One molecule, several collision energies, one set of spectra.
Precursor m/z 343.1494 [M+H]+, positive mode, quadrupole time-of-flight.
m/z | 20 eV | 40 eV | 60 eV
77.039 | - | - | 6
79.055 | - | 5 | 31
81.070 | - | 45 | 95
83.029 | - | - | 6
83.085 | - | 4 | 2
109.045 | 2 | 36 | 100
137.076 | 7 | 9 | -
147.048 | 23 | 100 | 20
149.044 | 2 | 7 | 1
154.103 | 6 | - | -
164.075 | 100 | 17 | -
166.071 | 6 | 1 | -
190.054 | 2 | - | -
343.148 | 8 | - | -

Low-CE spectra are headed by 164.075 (C6H14NO2S+); high-CE spectra are headed by 109.045 (C7H6F+).
Question: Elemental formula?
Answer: C16H23FN2O3S
Question: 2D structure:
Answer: CC(Cc1ccc(F)cc1)NC(=O)NCC1CCS(=O)(=O)CC1
